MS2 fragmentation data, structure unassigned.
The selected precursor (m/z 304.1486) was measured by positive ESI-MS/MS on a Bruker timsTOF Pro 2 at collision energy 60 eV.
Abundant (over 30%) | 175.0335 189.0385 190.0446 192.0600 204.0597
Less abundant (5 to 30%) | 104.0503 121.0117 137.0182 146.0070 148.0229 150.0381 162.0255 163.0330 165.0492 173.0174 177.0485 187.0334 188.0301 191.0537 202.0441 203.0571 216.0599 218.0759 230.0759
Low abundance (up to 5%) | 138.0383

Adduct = [M+H]+
Precursor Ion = C16H22N3OS+
Fragments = 204.0597 C10H10N3S+, 190.0446 C9H8N3S+, 175.0335 C9H7N2S+
Formula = C16H21N3OS
Rdbe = 8
Smiles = OCCC1CCCCN1c1ncnc2sc3c(c12)CCC3
